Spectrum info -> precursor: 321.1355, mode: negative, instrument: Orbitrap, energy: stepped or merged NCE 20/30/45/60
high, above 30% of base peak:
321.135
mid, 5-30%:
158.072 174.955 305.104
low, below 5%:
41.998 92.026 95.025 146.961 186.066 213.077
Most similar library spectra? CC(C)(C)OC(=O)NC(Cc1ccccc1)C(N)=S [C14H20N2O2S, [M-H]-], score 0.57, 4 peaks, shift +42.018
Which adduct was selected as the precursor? [M-H]-
Candidate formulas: C14H23FO7 (0.0 ppm), C18H18N4O2 (-0.6 ppm), C10H20ClFN8O (-1.5 ppm), C13H19ClN8 (+2.0 ppm), C15H19FN4O3 (-4.2 ppm); 20 CHNOPSFCl formulas within 5 ppm
Elemental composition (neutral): C18H18N4O2
What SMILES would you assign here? COc1cccc(C(=O)NCc2ccnc(-c3cnn(C)c3)c2)c1
